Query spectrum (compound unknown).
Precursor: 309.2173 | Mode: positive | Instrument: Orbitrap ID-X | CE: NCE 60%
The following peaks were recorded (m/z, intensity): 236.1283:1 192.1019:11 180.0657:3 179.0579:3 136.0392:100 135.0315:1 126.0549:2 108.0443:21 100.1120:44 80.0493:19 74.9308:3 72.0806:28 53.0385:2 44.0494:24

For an [M+H]+ ion, the uncharged species has mass 309.2173 - 1.0073 = 308.2100 Da.
Filtering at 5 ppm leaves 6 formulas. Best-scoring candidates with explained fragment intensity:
C17H28N2O3 +0.1 ppm, 99%
C15H30F2N2S +0.8 ppm, 40%
C10H28N8OS -2.1 ppm, 44%
C12H29ClN6O +2.9 ppm, 79%
C11H29N6O2P +3.4 ppm, 38%
The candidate C17H28N2O3 wins on explained fragment intensity; error +0.1 ppm, RDBE 5.
Interpreting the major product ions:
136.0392 C7H6NO2+, loss of C10H23NO
108.0443 C6H6NO+, loss of C11H23NO2
100.1120 C6H14N+, loss of C11H15NO3
72.0806 C4H10N+, loss of C13H19NO3
44.0494 C2H6N+, loss of C15H23NO3
Which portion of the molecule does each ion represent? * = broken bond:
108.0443 *Oc1cc(*)ccc1N
100.1120 *CCN(CC)CC
72.0806 *N(CC)CC
Identified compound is Oxybuprocaine; C17H28N2O3; CCCCOc1cc(C(=O)OCCN(CC)CC)ccc1N
Chemical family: Benzoic acids and derivatives
